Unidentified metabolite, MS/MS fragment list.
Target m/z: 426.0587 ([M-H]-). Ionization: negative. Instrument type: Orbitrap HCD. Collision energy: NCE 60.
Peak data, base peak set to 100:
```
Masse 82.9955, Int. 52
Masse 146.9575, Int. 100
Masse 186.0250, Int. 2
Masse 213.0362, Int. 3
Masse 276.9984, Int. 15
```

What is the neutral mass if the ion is [M-H]-? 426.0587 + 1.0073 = 427.0660 Da.
With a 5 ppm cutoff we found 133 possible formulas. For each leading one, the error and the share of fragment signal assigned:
C11H21Cl2F2N5O4S +0.1 ppm, 100%
C20H17N3O4S2 -0.2 ppm, 100%
C12H18F5N3O4S2 +0.2 ppm, 100%
Tie-break: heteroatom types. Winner C20H17N3O4S2 (-0.2 ppm, RDBE 14); runner-up C12H18F5N3O4S2 needs more element kinds.
Explained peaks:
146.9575 C4H3O2S2-, loss of C16H13N3O2
82.9955 C4H3S-, loss of C16H13N3O4S
Structural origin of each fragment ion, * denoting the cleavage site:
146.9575 *S(=O)(=O)c1cccs1
82.9955 *c1cccs1
The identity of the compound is CCOc1ccc(-c2nc(-c3ccc(NS(=O)(=O)c4cccs4)cc3)no2)cc1, formula C20H17N3O4S2.
